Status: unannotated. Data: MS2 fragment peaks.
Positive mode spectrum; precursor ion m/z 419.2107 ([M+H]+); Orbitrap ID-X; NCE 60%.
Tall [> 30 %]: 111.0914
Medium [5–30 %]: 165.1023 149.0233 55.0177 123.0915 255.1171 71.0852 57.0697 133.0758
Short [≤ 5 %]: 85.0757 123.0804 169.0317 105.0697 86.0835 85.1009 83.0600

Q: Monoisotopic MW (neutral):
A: 418.2039
Q: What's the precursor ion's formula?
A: C21H31N4O3S+
Q: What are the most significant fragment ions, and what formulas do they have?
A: 165.1023 C9H13N2O+, 111.0914 C6H11N2+, 55.0177 C3H3O+
Q: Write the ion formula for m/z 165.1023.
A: C9H13N2O+
Q: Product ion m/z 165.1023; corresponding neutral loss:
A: C12H18N2O2S
Q: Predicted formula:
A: C21H30N4O3S
Q: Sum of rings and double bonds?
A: 9
Q: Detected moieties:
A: amide; sulfonamide; benzene ring; piperazine; pyrazole
Q: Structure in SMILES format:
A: c1(C)c(C)c(C)nn1CCC(=O)N1CCN(S(=O)(=O)c2ccc(C)c(C)c2)CC1
